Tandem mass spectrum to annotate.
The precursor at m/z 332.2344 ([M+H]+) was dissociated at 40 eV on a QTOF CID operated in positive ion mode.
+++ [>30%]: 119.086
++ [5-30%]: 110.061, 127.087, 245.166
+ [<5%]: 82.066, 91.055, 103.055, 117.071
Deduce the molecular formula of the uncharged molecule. C19H29N3O2. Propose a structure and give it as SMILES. Cc1cccc(CNC2CC(=O)N(CCN3CCOCC3)C2)c1C. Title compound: 4-{[(2,3-dimethylphenyl)methyl]amino}-1-[2-(morpholin-4-yl)ethyl]pyrrolidin-2-one.
